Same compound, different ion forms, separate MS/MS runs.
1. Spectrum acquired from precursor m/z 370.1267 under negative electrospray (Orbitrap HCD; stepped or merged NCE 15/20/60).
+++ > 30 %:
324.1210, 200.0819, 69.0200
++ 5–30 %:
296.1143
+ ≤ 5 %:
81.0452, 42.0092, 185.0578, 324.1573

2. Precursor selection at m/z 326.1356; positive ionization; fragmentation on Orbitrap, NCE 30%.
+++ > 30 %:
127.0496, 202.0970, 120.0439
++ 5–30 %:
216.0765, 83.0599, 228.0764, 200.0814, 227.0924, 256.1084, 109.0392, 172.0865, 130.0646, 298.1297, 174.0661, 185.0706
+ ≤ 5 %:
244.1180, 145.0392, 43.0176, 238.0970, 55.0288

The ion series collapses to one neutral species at 325.1285 from 370.1267 as [M+HCOO]-; 325.1283 from 326.1356 as [M+H]+.
{"formula": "C15H15N7O2", "fragments": "from the [M+H]+ precursor, 228.0764 C12H10N3O2+; 216.0765 C11H10N3O2+; 202.0970 C11H12N3O+; 120.0439 C7H6NO+; 83.0599 C4H7N2+", "smiles": "Cn1ccnc1C(=O)c1ccc(NC(=O)CCn2cnnn2)cc1"}
